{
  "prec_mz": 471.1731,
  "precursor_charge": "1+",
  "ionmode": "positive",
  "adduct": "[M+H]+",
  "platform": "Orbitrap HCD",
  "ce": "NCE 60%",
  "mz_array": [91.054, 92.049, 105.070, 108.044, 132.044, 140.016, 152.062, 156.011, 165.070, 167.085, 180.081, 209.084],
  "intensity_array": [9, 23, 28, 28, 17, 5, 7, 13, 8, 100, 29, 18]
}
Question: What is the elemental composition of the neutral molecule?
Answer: C28H26N2O3S
Question: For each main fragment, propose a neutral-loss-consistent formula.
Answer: 209.084 C14H11NO+, 180.081 C13H10N+, 167.085 C13H11+, 105.070 C8H9+, 92.049 C6H6N+
Question: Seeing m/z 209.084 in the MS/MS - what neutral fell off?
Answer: C14H16NO2S
Question: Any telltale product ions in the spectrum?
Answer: 91.054 = benzyl/tropylium
Question: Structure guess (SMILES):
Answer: c1ccccc1C(C(=O)Nc1ccc(S(=O)(=O)NCCc2ccccc2)cc1)c1ccccc1
